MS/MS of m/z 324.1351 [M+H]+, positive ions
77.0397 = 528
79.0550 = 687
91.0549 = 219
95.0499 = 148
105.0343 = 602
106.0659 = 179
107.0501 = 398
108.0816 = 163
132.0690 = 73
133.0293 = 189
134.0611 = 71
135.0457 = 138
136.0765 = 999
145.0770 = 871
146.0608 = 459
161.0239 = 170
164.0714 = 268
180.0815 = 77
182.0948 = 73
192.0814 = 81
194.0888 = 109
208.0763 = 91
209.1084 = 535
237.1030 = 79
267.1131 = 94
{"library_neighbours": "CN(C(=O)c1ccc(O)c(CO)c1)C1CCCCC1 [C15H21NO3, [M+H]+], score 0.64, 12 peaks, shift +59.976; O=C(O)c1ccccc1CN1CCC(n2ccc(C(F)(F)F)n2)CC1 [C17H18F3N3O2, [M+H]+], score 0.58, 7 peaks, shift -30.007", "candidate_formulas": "C13H20F3N3OS (-0.3 ppm), C10H19ClFN7O2 (+1.7 ppm), C16H22NO4P (-2.5 ppm), C18H17N3O3 (+2.6 ppm), C13H17F4N3O2 (+6.6 ppm); 43 CHNOPSFCl formulas within 10 ppm", "formula": "C18H17N3O3", "precursor_ion": "C18H18N3O3+", "smiles": "CNC(=O)c1cccc(OCc2nc(-c3cccc(C)c3)no2)c1", "instrument": "Bruker timsTOF Pro 2", "collision_energy": "40 eV", "ccs": "174.1"}
